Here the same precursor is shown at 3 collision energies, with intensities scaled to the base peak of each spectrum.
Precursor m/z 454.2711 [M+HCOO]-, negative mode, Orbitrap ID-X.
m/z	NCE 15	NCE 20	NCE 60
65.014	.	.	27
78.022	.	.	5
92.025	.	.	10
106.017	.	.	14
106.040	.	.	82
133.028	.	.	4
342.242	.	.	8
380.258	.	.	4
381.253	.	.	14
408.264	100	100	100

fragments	408.264 C25H34N3O2-, 381.253 C24H33N2O2-, 106.040 C5H4N3-, 106.017 C5H2N2O-, 92.025 C4H2N3-, 65.014 C3HN2-
formula	C25H35N3O2
smiles	n1(CC(=O)C2CCC3C4CCC5CC(C)(O)CCC5C4CCC23C)cc(C#N)cn1
name	Zuranolone
